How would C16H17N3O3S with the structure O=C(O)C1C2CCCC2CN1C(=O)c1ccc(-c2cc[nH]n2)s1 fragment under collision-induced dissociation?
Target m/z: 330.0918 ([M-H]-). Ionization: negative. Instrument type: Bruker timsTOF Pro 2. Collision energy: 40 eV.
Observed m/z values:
strong (>30%): 149.0185 [C7H5N2S-] 252.1144
medium (5-30%): 91.0311 115.0309 121.0123 174.9964 [C8H3N2OS-] 286.1027 [C15H16N3OS-]
weak (<5%): 150.0018 [C7H4NOS-] 194.0647 [C10H12NOS-] 253.1222 258.1066 [C14H16N3S-]
Ion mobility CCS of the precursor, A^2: 181.1
